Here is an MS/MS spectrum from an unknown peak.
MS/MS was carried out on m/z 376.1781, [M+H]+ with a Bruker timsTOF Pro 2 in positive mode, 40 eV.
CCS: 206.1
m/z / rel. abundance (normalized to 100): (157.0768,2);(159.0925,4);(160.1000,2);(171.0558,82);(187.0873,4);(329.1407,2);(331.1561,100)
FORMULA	C21H21N5O2
SMILES	NC(=O)CN1CCc2ccc(NC(=O)c3ccn(-c4ccccc4)n3)cc2C1
